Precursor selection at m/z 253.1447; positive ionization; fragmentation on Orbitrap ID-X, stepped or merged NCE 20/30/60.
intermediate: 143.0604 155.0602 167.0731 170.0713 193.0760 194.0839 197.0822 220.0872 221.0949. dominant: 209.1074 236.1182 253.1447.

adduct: [M+H]+
formula: C15H16N4
smiles: c1ccc(N2CCC(C)C2)c(C#N)c1-n1cccn1
